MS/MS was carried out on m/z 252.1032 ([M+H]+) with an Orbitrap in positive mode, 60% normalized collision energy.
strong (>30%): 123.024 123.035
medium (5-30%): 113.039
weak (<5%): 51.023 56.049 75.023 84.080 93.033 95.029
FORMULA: C13H14FNO3
FRAGMENTS: 123.024 C7H4FO+; 84.080 C5H10N+
DIAGNOSTIC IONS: 84.080 = tetrahydropyridinium (piperidine type)
SMILES: O=C(O)C1CCCN(C(=O)c2ccc(F)cc2)C1
NAME: 1-(4-fluorobenzoyl)piperidine-3-carboxylic Acid
